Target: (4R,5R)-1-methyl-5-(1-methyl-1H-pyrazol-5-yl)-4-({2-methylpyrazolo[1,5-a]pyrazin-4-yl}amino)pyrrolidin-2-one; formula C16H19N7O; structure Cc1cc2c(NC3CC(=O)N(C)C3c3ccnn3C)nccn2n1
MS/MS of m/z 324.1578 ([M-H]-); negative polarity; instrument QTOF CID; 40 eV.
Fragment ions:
strong (>30%): 147.0676 [C7H7N4-]
medium (5-30%): 106.0419 [C5H4N3-] 132.0434 161.0604
weak (<5%): 120.0567 [C6H6N3-] 176.0828 [C9H10N3O-]
CCS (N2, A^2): 179.4
